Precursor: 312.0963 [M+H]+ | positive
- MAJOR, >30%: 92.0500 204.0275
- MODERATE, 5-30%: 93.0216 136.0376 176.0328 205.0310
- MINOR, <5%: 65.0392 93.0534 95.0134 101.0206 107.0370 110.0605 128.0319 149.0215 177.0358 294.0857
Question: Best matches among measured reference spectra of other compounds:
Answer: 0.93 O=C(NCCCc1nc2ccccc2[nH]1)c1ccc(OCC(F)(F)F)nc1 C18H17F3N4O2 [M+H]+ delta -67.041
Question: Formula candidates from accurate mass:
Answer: C14H12F3N3O2 (+2.8 ppm), C9H15F2N5O3S (+8.5 ppm), C17H9N7 (-9.4 ppm); 50 CHNOPSFCl formulas within 10 ppm
Question: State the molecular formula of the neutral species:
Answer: C14H12F3N3O2
Question: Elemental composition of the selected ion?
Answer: C14H13F3N3O2+
Question: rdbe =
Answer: 9
Question: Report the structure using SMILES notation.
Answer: Cc1cccc(NC(=O)c2ccc(OCC(F)(F)F)nc2)n1
Question: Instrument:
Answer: Bruker timsTOF Pro 2
Question: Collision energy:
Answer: 40 eV
Question: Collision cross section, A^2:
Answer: 171.4
